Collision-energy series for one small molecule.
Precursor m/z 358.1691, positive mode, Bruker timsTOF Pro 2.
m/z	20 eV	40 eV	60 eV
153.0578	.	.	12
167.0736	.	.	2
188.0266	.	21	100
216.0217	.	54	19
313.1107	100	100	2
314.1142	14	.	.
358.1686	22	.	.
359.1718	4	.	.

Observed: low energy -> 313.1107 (C18H18ClN2O+) base peak; high energy -> 188.0266 (C11H7ClN+) base peak.
Name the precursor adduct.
[M+H]+
Suggest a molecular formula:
C20H24ClN3O
Structure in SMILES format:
CN(C)CC1CCCCN1C(=O)c1cc(-c2ccccn2)ccc1Cl
